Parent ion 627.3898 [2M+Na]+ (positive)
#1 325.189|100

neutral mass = 302.1994
formula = C18H26N2O2
fragments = 325.189 C18H26N2NaO2+
instrument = Bruker timsTOF Pro 2
collision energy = stepped 20/40/60 eV
ccs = 251.2
